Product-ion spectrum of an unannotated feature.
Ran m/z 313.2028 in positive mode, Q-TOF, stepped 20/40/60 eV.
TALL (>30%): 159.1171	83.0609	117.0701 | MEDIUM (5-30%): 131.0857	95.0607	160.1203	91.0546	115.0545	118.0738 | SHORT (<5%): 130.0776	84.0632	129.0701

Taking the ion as [M+H]+, the neutral mass is 313.2028 - 1.0073 = 312.1955 Da.
Of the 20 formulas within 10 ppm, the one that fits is C18H24N4O (+1.6 ppm, RDBE 9).
Working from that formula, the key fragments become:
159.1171 C12H15+, loss of C6H10N4O
131.0857 C10H11+, loss of C8H14N4O
130.0776 C10H10+, loss of C8H15N4O
129.0701 C10H9+, loss of C8H16N4O
117.0701 C9H9+, loss of C9H16N4O
115.0545 C9H7+, loss of C9H18N4O
95.0607 C5H7N2+, loss of C13H18N2O
91.0546 C7H7+, loss of C11H18N4O; benzyl/tropylium
83.0609 C4H7N2+, loss of C14H18N2O
Fragments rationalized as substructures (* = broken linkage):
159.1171 *C(C)c1ccc2c(c1)CCCC2
131.0857 *c1ccc2c(c1)CCCC2
130.0776 *c1ccc2c(c1)CCCC2
129.0701 *c1ccc2c(c1)CCCC2
Confirmed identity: 3-[(3-methyl-1H-pyrazol-4-yl)methyl]-1-[1-(5,6,7,8-tetrahydronaphthalen-2-yl)ethyl]urea, C18H24N4O, Cc1n[nH]cc1CNC(=O)NC(C)c1ccc2c(c1)CCCC2
